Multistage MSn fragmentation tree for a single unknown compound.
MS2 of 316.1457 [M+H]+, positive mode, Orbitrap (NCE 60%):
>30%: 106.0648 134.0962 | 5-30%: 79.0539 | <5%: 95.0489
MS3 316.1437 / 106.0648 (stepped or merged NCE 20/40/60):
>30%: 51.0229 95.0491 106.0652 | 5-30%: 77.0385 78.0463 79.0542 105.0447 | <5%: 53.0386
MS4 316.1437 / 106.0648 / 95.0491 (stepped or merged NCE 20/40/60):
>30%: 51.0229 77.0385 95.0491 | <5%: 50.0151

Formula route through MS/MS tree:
C17H19FN3O2+, minus C10H11FN2O2 gives C7H8N+
{"formula": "C17H18FN3O2", "smiles": "CCN(CC(=O)Nc1ccc(F)c(C(N)=O)c1)c1ccccc1"}
